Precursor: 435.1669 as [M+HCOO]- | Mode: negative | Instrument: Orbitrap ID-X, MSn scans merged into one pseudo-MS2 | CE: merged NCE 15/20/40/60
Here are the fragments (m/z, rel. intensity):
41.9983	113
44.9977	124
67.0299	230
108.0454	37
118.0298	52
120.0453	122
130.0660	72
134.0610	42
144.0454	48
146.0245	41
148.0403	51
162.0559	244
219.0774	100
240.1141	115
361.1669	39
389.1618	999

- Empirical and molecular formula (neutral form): C22H22N4O3
- What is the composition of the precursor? C23H23N4O5-
- Major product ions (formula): 389.1618 C22H21N4O3-; 219.0774 C11H11N2O3-; 162.0559 C9H8NO2-; 130.0660 C9H8N-; 120.0453 C7H6NO-; 118.0298 C7H4NO-; 67.0299 C3H3N2-; 41.9983 CNO-
- RDBE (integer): 14
- SMILES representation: CC1Oc2ccccc2N(CC(=O)NCc2ccccc2Cn2ccnc2)C1=O
